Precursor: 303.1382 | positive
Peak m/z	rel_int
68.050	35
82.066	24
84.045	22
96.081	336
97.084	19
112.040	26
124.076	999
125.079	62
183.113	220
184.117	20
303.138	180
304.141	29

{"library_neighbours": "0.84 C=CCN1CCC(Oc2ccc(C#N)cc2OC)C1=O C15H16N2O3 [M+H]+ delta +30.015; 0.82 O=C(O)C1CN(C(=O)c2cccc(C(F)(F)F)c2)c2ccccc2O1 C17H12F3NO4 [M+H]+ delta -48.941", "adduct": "[M+H]+", "neutral_mass": "302.1300", "formula": "C13H22N2O4S", "fragments": "183.113 C9H15N2O2+, 124.076 C7H10NO+, 96.081 C6H10N+, 68.050 C4H6N+", "groups": "amide; lactam; sulfone", "smiles": "C1C(NC(=O)CS(=O)(=O)C(C)(C)C)CC(=O)N1C1CC1", "instrument": "Bruker timsTOF Pro 2", "collision_energy": "20/40/60 eV combined", "ccs": "168.7"}
